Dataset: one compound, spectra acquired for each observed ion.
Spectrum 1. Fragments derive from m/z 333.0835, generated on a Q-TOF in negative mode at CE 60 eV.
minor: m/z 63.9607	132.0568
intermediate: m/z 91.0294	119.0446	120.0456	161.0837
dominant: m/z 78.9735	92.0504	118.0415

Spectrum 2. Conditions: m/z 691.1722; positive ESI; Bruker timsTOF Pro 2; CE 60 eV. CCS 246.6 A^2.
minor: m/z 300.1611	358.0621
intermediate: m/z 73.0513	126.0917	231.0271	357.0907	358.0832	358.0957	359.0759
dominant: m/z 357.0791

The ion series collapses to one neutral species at 334.0908 from 333.0835 as [M-H]-; 334.0915 from 691.1722 as [2M+Na]+.
{"formula": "C15H15FN4O2S", "fragments": "from the [2M+Na]+ precursor, 357.0791 C15H15FN4NaO2S+", "smiles": "N#Cc1cccnc1NCCNS(=O)(=O)Cc1ccccc1F"}
